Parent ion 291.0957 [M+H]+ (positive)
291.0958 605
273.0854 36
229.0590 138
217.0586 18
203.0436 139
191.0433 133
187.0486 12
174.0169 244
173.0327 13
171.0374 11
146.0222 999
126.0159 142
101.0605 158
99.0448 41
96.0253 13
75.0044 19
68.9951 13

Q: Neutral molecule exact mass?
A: 290.0878
Q: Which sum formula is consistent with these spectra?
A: C12H13F3N2O3
Q: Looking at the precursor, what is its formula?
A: C12H14F3N2O3+
Q: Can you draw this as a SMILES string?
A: O=C(NCC1COCCO1)c1ncccc1C(F)(F)F
Q: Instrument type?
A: Bruker timsTOF Pro 2
Q: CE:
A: 20/40/60 eV combined
Q: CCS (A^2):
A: 155.1
